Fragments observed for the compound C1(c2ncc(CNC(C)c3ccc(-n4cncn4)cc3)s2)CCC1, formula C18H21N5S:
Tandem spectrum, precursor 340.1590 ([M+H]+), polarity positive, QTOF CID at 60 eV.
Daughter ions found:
STRONG, over 30%: [91.0543,112.0219]
MEDIUM, 5 to 30%: [103.0540,117.0574,118.0654,124.0216,145.0765,172.0869]
WEAK, up to 5%: [141.0493,157.0634]
Ion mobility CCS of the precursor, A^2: 172.9
